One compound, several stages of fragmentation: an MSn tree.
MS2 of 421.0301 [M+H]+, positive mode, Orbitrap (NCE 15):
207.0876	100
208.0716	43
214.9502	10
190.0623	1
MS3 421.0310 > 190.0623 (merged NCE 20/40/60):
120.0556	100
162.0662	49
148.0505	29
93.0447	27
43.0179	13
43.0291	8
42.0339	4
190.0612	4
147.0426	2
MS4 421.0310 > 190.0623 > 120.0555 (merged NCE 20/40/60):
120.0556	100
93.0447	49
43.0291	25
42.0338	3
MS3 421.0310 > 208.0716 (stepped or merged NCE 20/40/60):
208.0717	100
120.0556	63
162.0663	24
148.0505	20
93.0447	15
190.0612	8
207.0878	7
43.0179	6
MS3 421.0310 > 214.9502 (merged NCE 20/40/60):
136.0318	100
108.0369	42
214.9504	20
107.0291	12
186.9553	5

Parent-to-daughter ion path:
C17H15BrFN4O3+ -(C9H10N4O2)-> C8H5BrFO+
Molecular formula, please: C17H14BrFN4O3
Inferred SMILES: c1(C(=O)NC2COc3cc(F)c(Br)cc32)nc(-c2cnn(C)c2)oc1C
